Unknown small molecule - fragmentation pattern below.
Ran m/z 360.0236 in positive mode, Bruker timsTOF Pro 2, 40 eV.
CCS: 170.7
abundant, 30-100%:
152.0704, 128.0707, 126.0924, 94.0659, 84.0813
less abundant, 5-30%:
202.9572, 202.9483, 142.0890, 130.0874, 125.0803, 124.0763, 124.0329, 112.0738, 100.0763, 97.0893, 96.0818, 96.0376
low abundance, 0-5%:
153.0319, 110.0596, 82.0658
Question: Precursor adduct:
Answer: [M+H]+
Question: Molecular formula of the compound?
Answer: C14H15BrFNO4
Question: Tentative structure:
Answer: O=C(O)C1CCCN(C(=O)COc2ccc(Br)cc2F)C1
